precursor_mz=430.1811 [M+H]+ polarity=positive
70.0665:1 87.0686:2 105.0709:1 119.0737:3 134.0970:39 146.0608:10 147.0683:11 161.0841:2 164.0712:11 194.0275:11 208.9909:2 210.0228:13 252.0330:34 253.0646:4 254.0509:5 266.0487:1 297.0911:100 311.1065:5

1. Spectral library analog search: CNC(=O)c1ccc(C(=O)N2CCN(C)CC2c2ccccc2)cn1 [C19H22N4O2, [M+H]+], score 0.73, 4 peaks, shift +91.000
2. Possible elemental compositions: C23H23N7S (+0.6 ppm), C19H26ClF2N5O2 (-1.1 ppm), C22H27N3O4S (+3.7 ppm); 148 CHNOPSFCl formulas within 10 ppm
3. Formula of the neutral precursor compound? C22H27N3O4S
4. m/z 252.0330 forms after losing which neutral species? C11H18N2
5. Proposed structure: CN1CCN(C(=O)c2ccc(S(=O)(=O)CC(=O)N(C)C)cc2)C(c2ccccc2)C1
6. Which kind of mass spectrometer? Bruker timsTOF Pro 2
7. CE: 40 eV
8. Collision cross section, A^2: 202.8
